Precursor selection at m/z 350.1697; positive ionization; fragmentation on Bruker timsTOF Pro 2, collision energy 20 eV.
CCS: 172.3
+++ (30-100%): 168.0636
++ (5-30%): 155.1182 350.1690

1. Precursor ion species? [M+H]+
2. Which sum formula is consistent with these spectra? C15H22F3N3O3
3. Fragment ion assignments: 168.0636 C6H9F3NO+, 155.1182 C8H15N2O+
4. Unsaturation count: 5
5. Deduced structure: Cc1noc(C)c1C(C)CNC(=O)C1COCCN1CC(F)(F)F
6. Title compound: N-[2-(3,5-dimethyl-1,2-oxazol-4-yl)propyl]-4-(2,2,2-trifluoroethyl)morpholine-3-carboxamide
